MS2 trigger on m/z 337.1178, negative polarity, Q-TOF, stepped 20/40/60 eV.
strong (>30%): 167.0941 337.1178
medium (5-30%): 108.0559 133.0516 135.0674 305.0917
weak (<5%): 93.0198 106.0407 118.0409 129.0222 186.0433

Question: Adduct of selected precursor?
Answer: [M-H]-
Question: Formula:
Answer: C14H19ClN6O2
Question: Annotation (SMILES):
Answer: COC1CC(c2ncn[nH]2)N(C(=O)Cn2nc(C)c(Cl)c2C)C1
